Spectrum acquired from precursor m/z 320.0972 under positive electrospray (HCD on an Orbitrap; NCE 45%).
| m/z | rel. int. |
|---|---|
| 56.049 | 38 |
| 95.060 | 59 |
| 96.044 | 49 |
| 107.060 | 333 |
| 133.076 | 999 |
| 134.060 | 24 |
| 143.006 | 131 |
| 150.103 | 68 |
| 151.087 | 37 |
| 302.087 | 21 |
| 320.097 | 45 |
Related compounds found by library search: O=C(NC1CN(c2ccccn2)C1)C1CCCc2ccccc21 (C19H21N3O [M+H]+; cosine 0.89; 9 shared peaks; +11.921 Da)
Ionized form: [M+H]+
Neutral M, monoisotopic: 319.0888
Which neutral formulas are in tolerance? C12H16F2N3O3P (+0.6 ppm), C8H13F4N5O4 (-1.4 ppm), C10H17ClF3N3O3 (-3.5 ppm), C16H15ClFN3O (+3.6 ppm), C15H15FN3O2P (+4.2 ppm); 27 CHNOPSFCl formulas within 5 ppm
Which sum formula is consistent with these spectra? C16H15ClFN3O
For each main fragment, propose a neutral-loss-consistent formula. 150.103 C8H12N3+, 143.006 C7H5ClF+, 133.076 C8H9N2+, 107.060 C6H7N2+, 95.060 C5H7N2+
Can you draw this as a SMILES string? O=C(Cc1c(F)cccc1Cl)NC1CN(c2ccccn2)C1
Annotated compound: 2-(2-chloro-6-fluorophenyl)-N-[1-(pyridin-2-yl)azetidin-3-yl]acetamide
